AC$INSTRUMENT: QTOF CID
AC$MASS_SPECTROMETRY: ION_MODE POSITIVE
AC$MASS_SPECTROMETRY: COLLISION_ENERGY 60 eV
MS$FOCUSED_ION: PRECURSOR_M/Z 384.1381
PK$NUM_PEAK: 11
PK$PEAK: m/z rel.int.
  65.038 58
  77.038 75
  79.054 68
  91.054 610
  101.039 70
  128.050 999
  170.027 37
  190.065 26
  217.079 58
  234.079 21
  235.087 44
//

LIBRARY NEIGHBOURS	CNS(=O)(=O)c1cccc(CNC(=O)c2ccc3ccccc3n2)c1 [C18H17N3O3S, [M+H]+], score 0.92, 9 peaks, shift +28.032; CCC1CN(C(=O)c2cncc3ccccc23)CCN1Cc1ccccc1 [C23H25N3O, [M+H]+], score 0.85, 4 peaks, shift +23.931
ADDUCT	[M+H]+
FORMULA	C20H21N3O3S
FRAGMENTS	170.027 C7H8NO2S+; 128.050 C9H6N+; 91.054 C7H7+; 79.054 C6H7+; 77.038 C6H5+
SMILES	CC(C)NS(=O)(=O)c1cccc(CNC(=O)c2ccc3ccccc3n2)c1
NAME	N-({3-[(propan-2-yl)sulfamoyl]phenyl}methyl)quinoline-2-carboxamide
